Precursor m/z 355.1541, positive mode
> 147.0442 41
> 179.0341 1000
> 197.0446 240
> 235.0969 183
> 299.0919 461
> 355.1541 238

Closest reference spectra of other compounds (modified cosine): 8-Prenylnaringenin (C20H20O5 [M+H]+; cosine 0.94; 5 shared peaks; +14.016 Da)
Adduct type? [M+H]+
Formula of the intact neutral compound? C21H22O5
For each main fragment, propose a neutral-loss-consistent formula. 299.0919 C17H15O5+; 235.0969 C13H15O4+; 179.0341 C9H7O4+; 147.0442 C9H7O2+
Enter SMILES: COc1cc(O)c(CC=C(C)C)c2c1C(=O)CC(c1ccc(O)cc1)O2
Identity: Isoxanthohumol(Sophora)
Occurs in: Humulus lupulus, Sophora flavescens, Megaselia flavescens
Instrument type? Orbitrap ID-X
Which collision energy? NCE 20%
